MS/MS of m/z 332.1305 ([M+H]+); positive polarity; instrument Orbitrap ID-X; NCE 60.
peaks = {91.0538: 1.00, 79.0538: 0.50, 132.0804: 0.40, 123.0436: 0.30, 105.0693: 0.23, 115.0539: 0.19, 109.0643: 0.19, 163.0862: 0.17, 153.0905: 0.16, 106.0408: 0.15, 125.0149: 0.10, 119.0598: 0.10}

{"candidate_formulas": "C15H19F2NO5 (+0.3 ppm), C19H14FN5 (-0.3 ppm), C18H21NO3S (-3.0 ppm), C12H20F3NO6 (-3.2 ppm); 29 CHNOPSFCl formulas within 5 ppm", "formula": "C18H21NO3S", "fragments": "132.0804 C9H10N+; 115.0539 C9H7+; 105.0693 C8H9+; 91.0538 C7H7+; 79.0538 C6H7+", "groups": "sulfonamide, benzene ring", "smiles": "CCOc1ccc(S(=O)(=O)N2CCc3ccccc3C2)cc1C"}
